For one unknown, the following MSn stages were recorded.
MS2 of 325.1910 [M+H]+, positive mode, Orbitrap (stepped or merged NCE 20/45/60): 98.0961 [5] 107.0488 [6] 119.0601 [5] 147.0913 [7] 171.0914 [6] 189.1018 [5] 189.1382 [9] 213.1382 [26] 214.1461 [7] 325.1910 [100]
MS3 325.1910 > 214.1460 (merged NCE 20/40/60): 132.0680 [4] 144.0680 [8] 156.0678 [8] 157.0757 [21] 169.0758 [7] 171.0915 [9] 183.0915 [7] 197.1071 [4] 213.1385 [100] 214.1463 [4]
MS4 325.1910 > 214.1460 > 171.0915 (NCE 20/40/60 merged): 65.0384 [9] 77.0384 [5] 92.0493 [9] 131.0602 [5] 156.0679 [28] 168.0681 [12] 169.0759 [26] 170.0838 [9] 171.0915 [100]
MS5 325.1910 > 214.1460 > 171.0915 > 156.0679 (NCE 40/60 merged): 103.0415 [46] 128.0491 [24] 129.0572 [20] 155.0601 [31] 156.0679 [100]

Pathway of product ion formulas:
C20H25N2O2+ -(C6H7O2)-> C14H18N2+ -(C3H7)-> C11H11N2+ -(CH3)-> C10H8N2+
What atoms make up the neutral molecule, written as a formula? C20H24N2O2. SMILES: c1(NC(=O)COc2ccccc2)ccccc1N1CCC(C)CC1.
